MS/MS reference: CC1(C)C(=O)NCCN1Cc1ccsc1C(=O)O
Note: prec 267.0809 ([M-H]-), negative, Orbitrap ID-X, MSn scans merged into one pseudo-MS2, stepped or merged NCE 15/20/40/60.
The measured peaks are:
41.9983 (12, CNO-), 57.0345 (3, C3H5O-), 82.9960 (17, C4H3S-), 84.0454 (3, C4H6NO-), 86.0611 (29, C4H8NO-), 97.0118 (2, C5H5S-), 111.0150 (5, C5H5NS-), 112.0769 (2, C6H10NO-), 154.0696 (3, C8H12NS-), 223.0911 (100, C11H15N2OS-), 267.0820 (6, C12H15N2O3S-)
